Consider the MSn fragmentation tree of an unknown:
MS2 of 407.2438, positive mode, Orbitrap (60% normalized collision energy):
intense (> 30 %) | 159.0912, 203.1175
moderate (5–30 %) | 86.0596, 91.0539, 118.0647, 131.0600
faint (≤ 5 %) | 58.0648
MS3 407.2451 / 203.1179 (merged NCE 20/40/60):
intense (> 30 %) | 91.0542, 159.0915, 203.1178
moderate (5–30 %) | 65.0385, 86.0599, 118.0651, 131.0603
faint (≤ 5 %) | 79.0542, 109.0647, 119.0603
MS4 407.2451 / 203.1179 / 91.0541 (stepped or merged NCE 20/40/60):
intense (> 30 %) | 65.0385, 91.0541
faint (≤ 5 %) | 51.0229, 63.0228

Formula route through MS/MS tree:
C24H31N4O2+, minus C12H16N2O gives C12H15N2O+, minus C5H8N2O gives C7H7+
{"adduct": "[M+H]+", "formula": "C24H30N4O2", "smiles": "C1CN(C(=Nc2ccc(C)cc2)C(=Nc2ccc(C)cc2)N2CCOCC2)CCO1"}
